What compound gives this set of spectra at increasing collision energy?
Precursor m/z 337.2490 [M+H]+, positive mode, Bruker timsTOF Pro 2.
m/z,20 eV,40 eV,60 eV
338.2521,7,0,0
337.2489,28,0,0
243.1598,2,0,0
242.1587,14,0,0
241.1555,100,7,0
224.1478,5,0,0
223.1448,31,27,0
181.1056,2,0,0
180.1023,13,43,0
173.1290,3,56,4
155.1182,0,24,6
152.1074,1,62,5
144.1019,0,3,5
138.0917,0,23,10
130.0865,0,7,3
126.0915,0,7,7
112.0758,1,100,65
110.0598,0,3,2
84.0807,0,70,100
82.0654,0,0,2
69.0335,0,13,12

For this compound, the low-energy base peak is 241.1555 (C12H21N2O3+) and the high-energy base peak is 84.0807 (C5H10N+).
Fragment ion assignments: 241.1555 C12H21N2O3+, 223.1448 C12H19N2O2+, 180.1023 C10H14NO2+, 173.1290 C8H17N2O2+, 155.1182 C8H15N2O+, 152.1074 C9H14NO+, 138.0917 C8H12NO+, 112.0758 C6H10NO+. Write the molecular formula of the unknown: C19H32N2O3. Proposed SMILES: O=C(NCCOC1CCCCCC1)C1CCCN(C(=O)C2CC2)C1. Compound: N-[2-(cycloheptyloxy)ethyl]-1-cyclopropanecarbonylpiperidine-3-carboxamide.
